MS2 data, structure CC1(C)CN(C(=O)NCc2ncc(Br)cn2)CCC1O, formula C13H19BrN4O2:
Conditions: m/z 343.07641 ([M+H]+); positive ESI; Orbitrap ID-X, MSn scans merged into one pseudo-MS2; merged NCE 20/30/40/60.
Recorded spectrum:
strong: m/z 138.09124 [C8H12NO+], 156.10190 [C8H14NO2+], 130.12268 [C7H16NO+], 188.96567, 213.96115 [C6H5BrN3O+], 112.11198 [C7H14N+]
medium: m/z 343.07654 [C13H20BrN4O2+], 95.08534 [C7H11+], 70.06499 [C4H8N+], 116.93330, 57.06972 [C4H9+], 67.05404 [C5H7+]
